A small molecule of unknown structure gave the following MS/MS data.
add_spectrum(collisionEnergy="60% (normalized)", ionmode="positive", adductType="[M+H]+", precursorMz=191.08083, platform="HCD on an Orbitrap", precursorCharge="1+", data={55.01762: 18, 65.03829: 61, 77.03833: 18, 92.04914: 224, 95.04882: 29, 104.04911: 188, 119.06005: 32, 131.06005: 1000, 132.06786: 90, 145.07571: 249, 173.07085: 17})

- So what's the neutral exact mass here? 190.0742
- formula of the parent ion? C10H11N2O2+
- Which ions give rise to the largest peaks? 145.07571 C9H9N2+, 132.06786 C8H8N2+, 131.06005 C8H7N2+, 119.06005 C7H7N2+
- Write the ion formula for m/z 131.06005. C8H7N2+
- In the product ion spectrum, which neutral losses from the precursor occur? CH2O2 (formic acid (or H2O + CO)) to 145.07571, C2H4O2 (acetic acid) to 131.06005
- Molecular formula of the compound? C10H10N2O2
- From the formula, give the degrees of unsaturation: 7
- Which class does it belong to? Organoheterocyclic compounds > Benzimidazoles
- Which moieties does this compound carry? carboxylic acid; benzene ring; imidazole
- Give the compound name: Procodazole
- Output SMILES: OC(=O)CCc1nc2ccccc2[nH]1
